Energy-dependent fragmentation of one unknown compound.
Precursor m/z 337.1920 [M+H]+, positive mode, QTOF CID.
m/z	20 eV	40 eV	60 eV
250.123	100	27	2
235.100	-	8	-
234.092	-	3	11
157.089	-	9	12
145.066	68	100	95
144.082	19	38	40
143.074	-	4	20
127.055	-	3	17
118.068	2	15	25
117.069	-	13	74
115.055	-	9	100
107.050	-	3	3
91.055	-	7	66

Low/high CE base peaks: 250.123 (C17H16NO+) / 115.055 (C9H7+).
Question: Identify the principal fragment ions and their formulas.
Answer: 250.123 C17H16NO+, 234.092 C16H12NO+, 157.089 C11H11N+, 145.066 C10H9O+, 144.082 C10H10N+, 143.074 C10H9N+, 127.055 C10H7+, 117.069 C9H9+
Question: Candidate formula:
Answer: C21H24N2O2
Question: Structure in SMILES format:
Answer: C1=C(CNc2ccccc2CN2CCOCC2)COc2ccccc21
Question: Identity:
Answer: N-[(2H-chromen-3-yl)methyl]-2-[(morpholin-4-yl)methyl]aniline
